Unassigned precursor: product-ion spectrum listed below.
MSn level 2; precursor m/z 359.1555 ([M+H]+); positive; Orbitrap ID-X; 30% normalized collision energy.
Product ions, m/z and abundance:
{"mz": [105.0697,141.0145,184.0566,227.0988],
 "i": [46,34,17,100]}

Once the [M+H]+ adduct is accounted for, M = 359.1555 - 1.0073 = 358.1482 Da.
Exam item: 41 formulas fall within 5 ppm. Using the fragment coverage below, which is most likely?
C13H17F3N8O +1.3 ppm, 100%
C14H22N4O7 -1.7 ppm, 100%
C20H20F2N2O2 -3.0 ppm, 100%
C15H26N4O2S2 -4.2 ppm, 100%
C14H22N4O7 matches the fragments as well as C20H20F2N2O2; still, the formula is C20H20F2N2O2 (-3.0 ppm, RDBE 11).
Formulas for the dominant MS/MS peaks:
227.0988 C11H13F2N2O+, loss of C9H8O
184.0566 C9H8F2NO+, loss of C11H13NO
141.0145 C7H3F2O+, loss of C13H18N2O
105.0697 C8H9+, loss of C12H12F2N2O2
For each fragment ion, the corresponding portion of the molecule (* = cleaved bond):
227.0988 *N1CCN(C(=O)c2ccc(F)cc2F)CC1
141.0145 *C(=O)c1ccc(F)cc1F
105.0697 *Cc1ccc(C)cc1
Correct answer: Cc1ccc(CC(=O)N2CCN(C(=O)c3ccc(F)cc3F)CC2)cc1 with formula C20H20F2N2O2
